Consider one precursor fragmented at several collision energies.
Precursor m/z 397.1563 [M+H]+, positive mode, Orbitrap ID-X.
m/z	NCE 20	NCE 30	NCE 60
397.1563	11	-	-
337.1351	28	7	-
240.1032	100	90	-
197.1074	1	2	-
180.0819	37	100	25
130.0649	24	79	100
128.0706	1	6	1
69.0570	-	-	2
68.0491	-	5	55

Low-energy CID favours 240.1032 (C12H15FNO3+), whereas high-energy CID favours 130.0649 (C9H8N+).
fragments	337.1351 C20H18FN2O2+; 240.1032 C12H15FNO3+; 180.0819 C10H11FNO+; 130.0649 C9H8N+; 68.0491 C4H6N+
formula	C22H21FN2O4
smiles	COC(=O)C1CC(Oc2ccccc2F)CN1C(=O)Cc1c[nH]c2ccccc12
